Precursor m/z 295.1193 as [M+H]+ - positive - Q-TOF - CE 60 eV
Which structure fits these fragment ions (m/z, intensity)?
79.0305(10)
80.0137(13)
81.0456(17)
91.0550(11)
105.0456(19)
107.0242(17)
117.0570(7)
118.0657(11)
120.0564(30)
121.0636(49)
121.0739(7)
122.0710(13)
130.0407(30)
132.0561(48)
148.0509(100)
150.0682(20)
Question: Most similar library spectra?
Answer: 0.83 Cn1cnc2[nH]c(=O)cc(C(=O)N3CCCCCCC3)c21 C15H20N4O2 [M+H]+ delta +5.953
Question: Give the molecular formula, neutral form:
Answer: C16H14N4O2
Question: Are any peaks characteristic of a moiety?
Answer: 91.0550 = benzyl/tropylium
Question: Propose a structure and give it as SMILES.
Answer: c1nc2[nH]c(=O)cc(C(=O)N3Cc4ccccc4C3)c2n1C
